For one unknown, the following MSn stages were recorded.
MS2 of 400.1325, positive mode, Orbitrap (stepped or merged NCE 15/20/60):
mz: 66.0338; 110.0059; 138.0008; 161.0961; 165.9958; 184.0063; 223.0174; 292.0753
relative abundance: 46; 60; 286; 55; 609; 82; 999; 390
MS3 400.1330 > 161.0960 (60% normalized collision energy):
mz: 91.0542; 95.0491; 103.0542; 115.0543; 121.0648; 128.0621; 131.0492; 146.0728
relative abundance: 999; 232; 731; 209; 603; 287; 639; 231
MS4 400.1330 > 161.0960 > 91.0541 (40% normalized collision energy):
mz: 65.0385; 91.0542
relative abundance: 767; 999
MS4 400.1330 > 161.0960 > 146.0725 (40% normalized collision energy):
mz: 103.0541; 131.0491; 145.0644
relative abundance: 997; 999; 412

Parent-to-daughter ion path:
C20H22N3O4S+ -(C9H9N3O3S)-> C11H13O+ -(C4H6O)-> C7H7+
C20H22N3O4S+ -(C9H9N3O3S)-> C11H13O+ -(CH3)-> C10H10O+
Ion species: [M+H]+. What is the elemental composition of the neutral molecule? C20H21N3O4S. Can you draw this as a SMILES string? COc1ccc(C2CCCN2C(=O)c2cc3c(=O)n(C)c(=O)n(C)c3s2)cc1.
